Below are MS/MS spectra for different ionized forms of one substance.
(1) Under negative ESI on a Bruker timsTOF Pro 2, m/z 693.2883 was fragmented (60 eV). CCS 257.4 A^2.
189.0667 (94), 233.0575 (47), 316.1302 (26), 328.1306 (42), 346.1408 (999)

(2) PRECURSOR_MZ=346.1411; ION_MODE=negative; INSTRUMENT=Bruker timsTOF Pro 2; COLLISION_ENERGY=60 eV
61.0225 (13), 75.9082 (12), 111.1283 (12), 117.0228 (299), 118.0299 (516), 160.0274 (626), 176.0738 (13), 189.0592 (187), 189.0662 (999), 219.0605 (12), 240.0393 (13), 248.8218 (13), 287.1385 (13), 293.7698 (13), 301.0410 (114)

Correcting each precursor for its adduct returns 347.1478 from 693.2883 as [2M-H]-, 347.1484 from 346.1411 as [M-H]-.
formula: C17H21N3O5
fragments: from the [2M-H]- precursor, 346.1408 C17H20N3O5-, 328.1306 C17H18N3O4-, 189.0667 C10H9N2O2-
name: 3-ethyl-7-[2-(hydroxymethyl)-6-methylmorpholine-4-carbonyl]-1,2,3,4-tetrahydroquinazoline-2,4-dione
smiles: C1C(CO)OC(C)CN1C(=O)c1ccc2c(=O)n(CC)c(=O)[nH]c2c1
